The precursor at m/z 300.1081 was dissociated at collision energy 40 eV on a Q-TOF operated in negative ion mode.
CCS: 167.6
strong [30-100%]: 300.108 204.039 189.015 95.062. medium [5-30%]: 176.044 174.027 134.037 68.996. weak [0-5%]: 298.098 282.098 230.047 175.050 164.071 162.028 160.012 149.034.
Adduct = [M-H]-
Formula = C12H14F3N5O
Smiles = Cc1cc(C(=O)Nc2c(C)c(C(F)(F)F)nn2C)n(C)n1
